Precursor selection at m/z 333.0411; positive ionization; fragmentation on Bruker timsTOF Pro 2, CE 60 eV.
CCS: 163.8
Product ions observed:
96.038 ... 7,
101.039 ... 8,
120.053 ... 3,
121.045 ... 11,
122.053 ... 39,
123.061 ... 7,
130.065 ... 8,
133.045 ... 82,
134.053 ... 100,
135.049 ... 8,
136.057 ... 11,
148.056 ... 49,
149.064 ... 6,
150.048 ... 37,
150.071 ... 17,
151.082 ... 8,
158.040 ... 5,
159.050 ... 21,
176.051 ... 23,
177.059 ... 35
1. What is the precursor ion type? [M+H]+
2. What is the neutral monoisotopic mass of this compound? 332.0336
3. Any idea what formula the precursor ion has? C13H16BrF2N2O+
4. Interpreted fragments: 177.059 C10H8FNO+; 134.053 C9H7F+; 122.053 C8H7F+
5. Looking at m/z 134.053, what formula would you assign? C9H7F+
6. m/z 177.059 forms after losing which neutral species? C3H8BrFN
7. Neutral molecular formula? C13H15BrF2N2O
8. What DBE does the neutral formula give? 6
9. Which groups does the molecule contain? urea; benzene ring; aryl fluoride; aryl bromide
10. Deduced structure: O=C(NCCCF)N1CCc2c(Br)ccc(F)c2C1
11. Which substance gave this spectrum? 5-bromo-8-fluoro-N-(3-fluoropropyl)-1,2,3,4-tetrahydroisoquinoline-2-carboxamide
